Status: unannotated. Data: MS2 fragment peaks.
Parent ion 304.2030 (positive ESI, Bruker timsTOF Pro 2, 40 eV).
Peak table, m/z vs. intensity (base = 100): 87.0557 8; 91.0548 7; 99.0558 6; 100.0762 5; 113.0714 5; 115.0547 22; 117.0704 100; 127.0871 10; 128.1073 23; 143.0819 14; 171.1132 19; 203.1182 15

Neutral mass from [M+H]+: 304.2030 - 1.0073 = 303.1957 Da.
12 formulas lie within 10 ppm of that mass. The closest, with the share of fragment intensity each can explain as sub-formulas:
C14H26FN3O3 -0.3 ppm, 39%
C17H25N3O2 +3.5 ppm, 100%
C22H25N -9.8 ppm, 55%
m/z 128.1073 is explained by C17H25N3O2 as C7H14NO+; no subformula of C22H25N matches it.
The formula C17H25N3O2 best accounts for the observed fragments, at +3.5 ppm and RDBE 7.
Fragment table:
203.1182 C12H15N2O+, loss of C5H11NO
171.1132 C8H15N2O2+, loss of C9H11N
128.1073 C7H14NO+, loss of C10H12N2O
117.0704 C9H9+, loss of C8H17N3O2
115.0547 C9H7+, loss of C8H19N3O2
Proposed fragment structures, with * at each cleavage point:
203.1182 *CCNC(=O)NCC1Cc2ccccc21
171.1132 *C(=O)NCCN1CCCOCC1
128.1073 *CCN1CCCOCC1
117.0704 *CC1Cc2ccccc21
Compound: O=C(NCCN1CCCOCC1)NCC1Cc2ccccc21; Formula: C17H25N3O2
